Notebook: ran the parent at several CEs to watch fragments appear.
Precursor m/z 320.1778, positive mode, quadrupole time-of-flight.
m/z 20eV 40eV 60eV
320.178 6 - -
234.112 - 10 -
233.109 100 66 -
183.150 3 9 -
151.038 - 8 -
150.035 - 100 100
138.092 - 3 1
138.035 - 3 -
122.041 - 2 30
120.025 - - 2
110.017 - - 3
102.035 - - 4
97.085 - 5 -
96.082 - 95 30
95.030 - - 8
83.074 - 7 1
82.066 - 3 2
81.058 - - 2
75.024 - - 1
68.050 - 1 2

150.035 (C8H5FNO+) becomes the base peak at high energy, while 233.109 (C13H14FN2O+) holds that role at low energy.
1. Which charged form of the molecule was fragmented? [M+H]+
2. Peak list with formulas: 233.109 C13H14FN2O+; 150.035 C8H5FNO+; 122.041 C7H5FN+; 96.082 C6H10N+
3. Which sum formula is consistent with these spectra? C17H22FN3O2
4. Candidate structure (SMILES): c12cc(F)ccc1nc(CN1CCCCC1CC(=O)NCC)o2
